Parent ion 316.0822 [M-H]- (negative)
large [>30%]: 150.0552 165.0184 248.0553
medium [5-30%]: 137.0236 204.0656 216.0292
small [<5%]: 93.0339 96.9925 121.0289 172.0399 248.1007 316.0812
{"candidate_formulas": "C16H15NO6 (-1.5 ppm), C15H10F3N5 (+2.0 ppm), C11H24ClNO3S2 (+2.7 ppm), C10H24NO4PS2 (+3.3 ppm); 27 CHNOPSFCl formulas within 5 ppm", "formula": "C16H15NO6", "fragments": "248.0553 C12H10NO5-; 216.0292 C11H6NO4-; 204.0656 C11H10NO3-; 165.0184 C8H5O4-; 150.0552 C8H8NO2-", "groups": "carboxylic acid, ester, amide, methoxy, benzene ring", "smiles": "c1cccc(C(=O)OC)c1NC(=O)C1C2C=CC(O2)C1C(=O)O", "instrument": "Orbitrap ID-X", "collision_energy": "NCE 15%"}
